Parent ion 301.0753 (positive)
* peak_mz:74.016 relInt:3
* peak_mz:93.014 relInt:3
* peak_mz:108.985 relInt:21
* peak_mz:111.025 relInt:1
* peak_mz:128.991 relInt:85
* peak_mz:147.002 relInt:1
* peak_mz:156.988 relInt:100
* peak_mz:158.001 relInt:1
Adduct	[M+H]+
Neutral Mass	300.0677
Formula	C13H14ClFN2O3
Fragments	128.991 C6H3ClF+; 74.016 C6H2+
Smiles	NC(=O)C1(O)CCCN(C(=O)c2ccc(Cl)cc2F)C1
Instrument	Bruker timsTOF Pro 2
Collision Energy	60 eV
Ccs	161.5
